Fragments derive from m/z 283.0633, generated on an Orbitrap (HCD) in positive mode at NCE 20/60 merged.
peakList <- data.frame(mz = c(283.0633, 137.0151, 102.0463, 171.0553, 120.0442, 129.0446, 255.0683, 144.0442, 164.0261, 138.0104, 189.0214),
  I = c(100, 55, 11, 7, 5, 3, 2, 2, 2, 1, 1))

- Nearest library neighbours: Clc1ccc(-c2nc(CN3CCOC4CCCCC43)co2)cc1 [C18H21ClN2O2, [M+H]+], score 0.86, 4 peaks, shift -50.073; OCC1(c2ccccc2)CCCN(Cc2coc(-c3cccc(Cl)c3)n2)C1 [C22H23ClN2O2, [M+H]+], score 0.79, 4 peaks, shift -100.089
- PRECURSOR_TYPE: [M+H]+
- MolecularFormula: C16H11ClN2O
- Please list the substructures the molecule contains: phenol, benzene ring, pyrimidine, aryl chloride
- SMILES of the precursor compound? c1(Cl)ccc(-c2ccnc(-c3ccc(O)cc3)n2)cc1
